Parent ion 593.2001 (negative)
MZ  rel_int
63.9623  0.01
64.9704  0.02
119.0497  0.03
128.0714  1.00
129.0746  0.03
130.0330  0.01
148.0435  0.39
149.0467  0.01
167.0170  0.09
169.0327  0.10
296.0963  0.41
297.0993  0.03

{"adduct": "[2M-H]-", "neutral_mass": "297.1035", "formula": "C14H19NO4S", "fragments": "296.0963 C14H18NO4S-, 169.0327 C8H9O2S-, 167.0170 C8H7O2S-, 148.0435 C5H10NO2S-, 128.0714 C6H10NO2-", "smiles": "O=C(O)C1CCN(S(=O)(=O)CCc2ccccc2)CC1", "instrument": "Bruker timsTOF Pro 2", "collision_energy": "60 eV", "ccs": "230.6"}
